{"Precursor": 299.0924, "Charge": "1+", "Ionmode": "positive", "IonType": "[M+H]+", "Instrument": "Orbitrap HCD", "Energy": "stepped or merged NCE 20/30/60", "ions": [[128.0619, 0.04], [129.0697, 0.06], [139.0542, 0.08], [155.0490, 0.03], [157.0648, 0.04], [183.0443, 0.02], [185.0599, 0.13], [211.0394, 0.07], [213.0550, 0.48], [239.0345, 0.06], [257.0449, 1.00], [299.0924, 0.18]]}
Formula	C17H14O5
Groups	carboxylic acid, benzene ring
Smiles	CC(C)Oc1ccc2c(=O)c3cc(C(=O)O)ccc3oc2c1
